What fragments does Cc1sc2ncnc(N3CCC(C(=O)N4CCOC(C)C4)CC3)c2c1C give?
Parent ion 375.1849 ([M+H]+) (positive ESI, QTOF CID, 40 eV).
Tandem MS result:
192.0596=100 C9H10N3S+
274.1015=74 C14H16N3OS+
246.1066=63 C13H16N3S+
375.1869=25 C19H27N4O2S+
196.1341=13 C11H18NO2+
244.0915=10 C13H14N3S+
256.0911=8 C14H14N3S+
218.0756=7 C11H12N3S+
180.0602=6 C8H10N3S+
102.0919=4 C5H12NO+
163.0330=3 C8H7N2S+
